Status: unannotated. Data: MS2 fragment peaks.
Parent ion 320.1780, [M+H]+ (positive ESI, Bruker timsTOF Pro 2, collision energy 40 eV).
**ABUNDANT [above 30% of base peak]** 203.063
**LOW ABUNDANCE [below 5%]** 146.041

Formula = C17H22FN3O2
Smiles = CCCC(C)(CO)NC(=O)c1nn(-c2ccc(F)cc2)cc1C
